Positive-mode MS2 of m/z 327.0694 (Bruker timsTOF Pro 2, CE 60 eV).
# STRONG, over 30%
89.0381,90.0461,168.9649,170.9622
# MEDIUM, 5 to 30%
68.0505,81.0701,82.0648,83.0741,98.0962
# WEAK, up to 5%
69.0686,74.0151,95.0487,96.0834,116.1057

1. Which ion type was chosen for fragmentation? [M+H]+
2. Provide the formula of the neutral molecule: C14H19BrN2O2
3. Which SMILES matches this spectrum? CC(O)C1CCN(C(=O)NCc2ccc(Br)cc2)C1
